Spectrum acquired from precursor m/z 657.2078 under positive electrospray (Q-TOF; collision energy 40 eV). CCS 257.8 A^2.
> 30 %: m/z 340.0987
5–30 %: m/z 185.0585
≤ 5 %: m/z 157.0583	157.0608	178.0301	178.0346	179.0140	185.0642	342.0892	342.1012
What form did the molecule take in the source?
[2M+Na]+
Give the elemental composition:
C17H19NO3S
Number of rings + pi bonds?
9
Structure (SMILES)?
Cc1ccc(C(NC(=O)CCc2cccs2)C(=O)O)cc1C
So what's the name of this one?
2-(3,4-dimethylphenyl)-2-[3-(thiophen-2-yl)propanamido]acetic acid
